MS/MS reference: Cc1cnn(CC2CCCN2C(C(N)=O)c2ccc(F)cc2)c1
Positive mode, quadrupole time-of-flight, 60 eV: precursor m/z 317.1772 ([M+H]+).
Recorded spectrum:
dominant, > 30 %: 84.0812; 97.0456; 124.0567
intermediate, 5–30 %: 77.0389; 109.0457; 148.0566; 190.1035
minor, ≤ 5 %: 188.0875
CCS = 171.8
